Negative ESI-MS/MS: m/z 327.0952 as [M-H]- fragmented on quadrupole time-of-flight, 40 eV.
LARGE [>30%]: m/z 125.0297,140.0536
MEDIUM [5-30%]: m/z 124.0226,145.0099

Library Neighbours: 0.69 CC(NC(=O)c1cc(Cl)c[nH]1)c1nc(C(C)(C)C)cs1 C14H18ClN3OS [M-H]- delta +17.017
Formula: C13H20N4O2S2
Groups: sulfonamide, pyrazole, thiazole
Smiles: CC(NS(=O)(=O)c1cnn(C)c1)c1nc(C(C)(C)C)cs1
